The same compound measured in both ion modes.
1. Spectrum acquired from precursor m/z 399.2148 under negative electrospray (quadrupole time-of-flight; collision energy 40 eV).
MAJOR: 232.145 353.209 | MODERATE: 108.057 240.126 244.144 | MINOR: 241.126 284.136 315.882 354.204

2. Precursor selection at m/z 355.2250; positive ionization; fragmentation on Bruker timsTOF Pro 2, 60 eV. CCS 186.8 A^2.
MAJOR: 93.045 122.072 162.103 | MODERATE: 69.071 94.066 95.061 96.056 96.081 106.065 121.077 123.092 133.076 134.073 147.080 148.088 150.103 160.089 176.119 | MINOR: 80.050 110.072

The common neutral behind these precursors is 354.2166 from 399.2148 as [M+HCOO]-, 354.2177 from 355.2250 as [M+H]+.
1. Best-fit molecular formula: C19H26N6O
2. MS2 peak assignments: from the [M+H]+ precursor, 162.103 C9H12N3+; 122.072 C6H8N3+; 96.056 C4H6N3+; 93.045 C5H5N2+; 69.071 C5H9+
3. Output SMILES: Cc1cncc(N2CCCC(c3n[nH]cc3NC(=O)C3CCCC3)C2)n1
4. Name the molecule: N-{3-[1-(6-methylpyrazin-2-yl)piperidin-3-yl]-1H-pyrazol-4-yl}cyclopentanecarboxamide
